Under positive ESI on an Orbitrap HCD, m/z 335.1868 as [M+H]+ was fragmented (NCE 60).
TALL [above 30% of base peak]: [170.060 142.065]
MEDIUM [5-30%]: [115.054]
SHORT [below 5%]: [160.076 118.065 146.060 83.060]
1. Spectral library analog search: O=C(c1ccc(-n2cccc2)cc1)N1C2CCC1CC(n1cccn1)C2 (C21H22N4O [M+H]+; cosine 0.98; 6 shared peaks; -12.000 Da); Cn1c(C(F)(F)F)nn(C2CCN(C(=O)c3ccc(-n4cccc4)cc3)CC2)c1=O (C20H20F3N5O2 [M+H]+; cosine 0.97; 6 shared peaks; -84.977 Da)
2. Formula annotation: C20H22N4O
3. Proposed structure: Cn1cncc1C1CCN(C(=O)c2ccc(-n3cccc3)cc2)CC1
